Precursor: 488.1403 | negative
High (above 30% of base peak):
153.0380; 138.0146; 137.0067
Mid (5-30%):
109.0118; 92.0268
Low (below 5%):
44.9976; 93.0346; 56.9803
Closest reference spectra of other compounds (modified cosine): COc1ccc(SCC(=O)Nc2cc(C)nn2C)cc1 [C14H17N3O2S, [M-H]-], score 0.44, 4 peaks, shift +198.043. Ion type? [M+HCOO]-. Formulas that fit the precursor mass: C12H28ClF2N5O6S (+0.9 ppm), C24H21N5O2S (+1.1 ppm), C16H25F4N5OS2 (-3.5 ppm), C15H26F5NO6S (+4.5 ppm); 108 CHNOPSFCl formulas within 5 ppm. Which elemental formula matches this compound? C24H21N5O2S. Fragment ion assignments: 153.0380 C8H9OS-; 138.0146 C7H6OS-; 137.0067 C7H5OS-. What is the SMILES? n1c(SCc2cccc(OC)c2)n(CCc2c[nH]c3ccccc23)c(=O)c2nccnc12. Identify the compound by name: 3-[2-(1H-INDOL-3-YL)ETHYL]-2-[(3-METHOXYBENZYL)SULFANYL]-4(3H)-PTERIDINONE. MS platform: Orbitrap ID-X, MSn scans merged into one pseudo-MS2. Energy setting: NCE 15/20/40/60 merged.
